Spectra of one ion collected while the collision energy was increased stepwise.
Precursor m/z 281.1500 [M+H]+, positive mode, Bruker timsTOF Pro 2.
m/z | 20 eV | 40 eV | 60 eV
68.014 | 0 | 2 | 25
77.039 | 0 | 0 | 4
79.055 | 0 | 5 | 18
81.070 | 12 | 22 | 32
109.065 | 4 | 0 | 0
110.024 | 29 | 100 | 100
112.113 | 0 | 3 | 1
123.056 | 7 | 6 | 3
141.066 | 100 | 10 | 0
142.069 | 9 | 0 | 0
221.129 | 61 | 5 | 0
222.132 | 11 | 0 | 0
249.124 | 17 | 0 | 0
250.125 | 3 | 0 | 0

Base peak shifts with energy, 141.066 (C6H9N2O2+) first, then 110.024 (C5H4NO2+) at the top of the ramp.
- Give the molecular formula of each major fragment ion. 249.124 C13H17N2O3+; 221.129 C12H17N2O2+; 141.066 C6H9N2O2+; 110.024 C5H4NO2+; 81.070 C6H9+; 79.055 C6H7+; 68.014 C3H2NO+
- Which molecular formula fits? C14H20N2O4
- SMILES: COC(=O)C1(N(C)C(=O)c2ncoc2C)CCCCC1
